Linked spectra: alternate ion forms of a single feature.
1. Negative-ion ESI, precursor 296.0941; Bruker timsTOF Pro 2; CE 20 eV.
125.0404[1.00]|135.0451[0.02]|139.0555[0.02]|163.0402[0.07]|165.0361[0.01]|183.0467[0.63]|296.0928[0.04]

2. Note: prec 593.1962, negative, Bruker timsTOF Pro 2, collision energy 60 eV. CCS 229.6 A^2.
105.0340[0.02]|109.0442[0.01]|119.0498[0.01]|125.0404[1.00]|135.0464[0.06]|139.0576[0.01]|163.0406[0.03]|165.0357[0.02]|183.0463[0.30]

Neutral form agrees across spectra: 297.1014 from 296.0941 as [M-H]-, 297.1017 from 593.1962 as [2M-H]-.
FORMULA	C14H16FNO5
FRAGMENTS	from the [M-H]- precursor, 125.0404 C7H6FO-
SMILES	Cc1ccc(F)c(OCC(=O)N2CCOCC2C(=O)O)c1
